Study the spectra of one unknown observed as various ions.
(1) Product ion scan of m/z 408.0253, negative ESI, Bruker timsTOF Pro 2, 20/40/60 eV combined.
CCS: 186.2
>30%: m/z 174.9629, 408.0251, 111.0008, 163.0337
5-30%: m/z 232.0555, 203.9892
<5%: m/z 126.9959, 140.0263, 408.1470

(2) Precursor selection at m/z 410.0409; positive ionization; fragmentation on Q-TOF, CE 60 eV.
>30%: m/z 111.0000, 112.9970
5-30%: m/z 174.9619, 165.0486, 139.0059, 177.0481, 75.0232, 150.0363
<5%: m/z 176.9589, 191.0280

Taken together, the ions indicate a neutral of 409.0326 from 408.0253 as [M-H]-; 409.0336 from 410.0409 as [M+H]+.
formula	C17H16ClN3O3S2
fragments	from the [M+H]+ precursor, 177.0481 C9H9N2S+; 174.9619 C6H4ClO2S+; 165.0486 C8H9N2S+; 111.0000 C6H4Cl+; 75.0232 C6H3+
smiles	Cc1cccc2sc(NC(=O)CN(C)S(=O)(=O)c3ccc(Cl)cc3)nc12
